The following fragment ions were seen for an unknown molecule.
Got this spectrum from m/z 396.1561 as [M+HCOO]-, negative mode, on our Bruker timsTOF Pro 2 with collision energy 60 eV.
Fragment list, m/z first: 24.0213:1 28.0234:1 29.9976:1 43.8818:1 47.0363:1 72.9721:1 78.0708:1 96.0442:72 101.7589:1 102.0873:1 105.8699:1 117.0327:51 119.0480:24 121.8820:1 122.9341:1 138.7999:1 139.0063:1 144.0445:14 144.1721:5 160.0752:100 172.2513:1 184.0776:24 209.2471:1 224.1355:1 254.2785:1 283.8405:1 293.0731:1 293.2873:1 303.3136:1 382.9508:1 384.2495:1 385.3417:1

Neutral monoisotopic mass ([M+HCOO]-): 396.1561 - 44.9982 = 351.1579 Da
formula_candidates=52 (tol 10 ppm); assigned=C20H21N3O3; error=-1.1 ppm; rdbe=12
Proposed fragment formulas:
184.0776 C12H10NO-, loss of C9H12N2O4
160.0752 C10H10NO-, loss of C11H12N2O4
144.0445 C9H6NO-, loss of C12H16N2O4
117.0327 C8H5O-, loss of C13H17N3O4
We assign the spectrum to N-[1-(1-benzofuran-2-yl)ethyl]-3-(carbamoylamino)-3-phenylpropanamide, formula C20H21N3O3, SMILES CC(NC(=O)CC(NC(N)=O)c1ccccc1)c1cc2ccccc2o1.
Some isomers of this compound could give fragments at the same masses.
